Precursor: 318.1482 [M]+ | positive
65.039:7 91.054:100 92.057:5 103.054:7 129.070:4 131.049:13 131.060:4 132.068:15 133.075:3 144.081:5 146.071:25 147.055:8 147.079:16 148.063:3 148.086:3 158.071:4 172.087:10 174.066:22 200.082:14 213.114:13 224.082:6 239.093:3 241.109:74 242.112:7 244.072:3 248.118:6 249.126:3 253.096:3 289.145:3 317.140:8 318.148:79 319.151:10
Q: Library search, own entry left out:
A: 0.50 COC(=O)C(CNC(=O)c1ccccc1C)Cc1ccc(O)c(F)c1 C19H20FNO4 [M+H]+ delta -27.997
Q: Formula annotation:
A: C19H18N4O
Q: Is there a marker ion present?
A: 91.054 = benzyl/tropylium
Q: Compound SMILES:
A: Cc1ccc2nc(-n3[nH]c(C)c(Cc4ccccc4)c3=O)[nH]c2c1
Q: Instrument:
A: Orbitrap ID-X
Q: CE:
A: stepped or merged NCE 20/45/60
